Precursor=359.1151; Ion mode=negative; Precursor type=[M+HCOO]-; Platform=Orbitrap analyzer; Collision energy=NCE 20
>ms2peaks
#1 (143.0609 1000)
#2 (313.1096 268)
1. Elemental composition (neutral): C19H14N4O
2. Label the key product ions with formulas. 313.1096 C19H13N4O-, 143.0609 C9H7N2-
3. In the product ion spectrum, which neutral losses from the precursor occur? CH2O2 (formic acid from the adduct) to 313.1096
4. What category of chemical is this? Organoheterocyclic compounds > Quinolines and derivatives
5. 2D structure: O=C(Nc1ccc2ncccc2c1)Nc1ccc2ncccc2c1
6. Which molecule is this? 1,3-Di-6-quinolylurea
